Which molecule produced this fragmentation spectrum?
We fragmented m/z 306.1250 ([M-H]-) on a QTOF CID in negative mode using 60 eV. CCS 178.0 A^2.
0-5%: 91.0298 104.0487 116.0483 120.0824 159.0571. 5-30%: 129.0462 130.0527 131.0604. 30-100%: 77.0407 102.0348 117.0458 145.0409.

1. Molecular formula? C18H17N3O2
2. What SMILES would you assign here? Cc1cc(C)cc(NC(=O)Cn2c(=O)cnc3ccccc32)c1
